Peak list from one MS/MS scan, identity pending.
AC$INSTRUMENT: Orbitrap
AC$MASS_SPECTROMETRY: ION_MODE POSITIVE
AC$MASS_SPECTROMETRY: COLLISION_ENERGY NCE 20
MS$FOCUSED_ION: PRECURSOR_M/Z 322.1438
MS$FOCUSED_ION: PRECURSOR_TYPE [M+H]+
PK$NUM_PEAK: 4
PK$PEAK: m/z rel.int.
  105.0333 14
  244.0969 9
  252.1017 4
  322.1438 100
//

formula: C20H19NO3
smiles: Cc1c(C(=O)c2ccccc2)oc2cc(NC(=O)C(C)C)ccc12
